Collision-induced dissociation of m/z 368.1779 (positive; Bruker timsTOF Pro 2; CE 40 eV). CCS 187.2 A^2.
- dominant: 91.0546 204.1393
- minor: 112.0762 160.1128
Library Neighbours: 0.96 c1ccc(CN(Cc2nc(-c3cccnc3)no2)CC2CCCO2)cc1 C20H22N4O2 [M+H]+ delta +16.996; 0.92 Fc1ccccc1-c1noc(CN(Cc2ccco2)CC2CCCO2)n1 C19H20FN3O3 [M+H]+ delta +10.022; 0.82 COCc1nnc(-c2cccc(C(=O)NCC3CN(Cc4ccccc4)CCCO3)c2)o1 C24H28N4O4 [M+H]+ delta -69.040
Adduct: [M+H]+
Formula: C21H22FN3O2
Name: benzyl({[3-(2-fluorophenyl)-1,2,4-oxadiazol-5-yl]methyl})[(oxolan-2-yl)methyl]amine
Smiles: Fc1ccccc1-c1noc(CN(Cc2ccccc2)CC2CCCO2)n1
